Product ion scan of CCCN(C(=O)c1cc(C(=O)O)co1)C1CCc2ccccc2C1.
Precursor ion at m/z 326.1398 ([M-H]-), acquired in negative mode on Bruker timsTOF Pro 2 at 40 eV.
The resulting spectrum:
DOMINANT, > 30 %: 242.1172 [C15H16NO2-] / 152.0715 [C8H10NO2-] / 129.0709 [C10H9-] / 124.0758 [C7H10NO-]
INTERMEDIATE, 5–30 %: 157.0668 [C11H9O-]
MINOR, ≤ 5 %: 282.1526 [C18H20NO2-]
